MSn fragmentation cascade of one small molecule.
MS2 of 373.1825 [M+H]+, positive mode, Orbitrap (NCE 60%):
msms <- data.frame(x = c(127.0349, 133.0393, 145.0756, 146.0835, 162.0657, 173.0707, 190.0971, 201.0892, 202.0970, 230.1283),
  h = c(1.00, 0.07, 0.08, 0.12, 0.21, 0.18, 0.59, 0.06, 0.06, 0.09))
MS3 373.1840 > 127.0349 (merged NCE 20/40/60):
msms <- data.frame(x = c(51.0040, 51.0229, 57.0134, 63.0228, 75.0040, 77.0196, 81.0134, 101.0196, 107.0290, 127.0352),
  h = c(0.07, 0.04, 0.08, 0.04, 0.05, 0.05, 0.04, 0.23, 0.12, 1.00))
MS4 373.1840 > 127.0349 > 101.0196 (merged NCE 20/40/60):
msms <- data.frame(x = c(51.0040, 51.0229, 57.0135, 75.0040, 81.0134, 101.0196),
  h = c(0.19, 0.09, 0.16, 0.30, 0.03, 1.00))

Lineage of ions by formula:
C20H23F2N4O+ -(C13H18N4O)-> C7H5F2+ -(C2H2)-> C5H3F2+
FORMULA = C20H22F2N4O
NAME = N-CYCLOPROPYL-6-(3-{[(3,4-DIFLUOROPHENYL)METHYL]AMINO}PYRROLIDIN-1-YL)PYRIDINE-3-CARBOXAMIDE
SMILES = C1CC1NC(=O)c1ccc(N2CCC(NCc3ccc(F)c(F)c3)C2)nc1
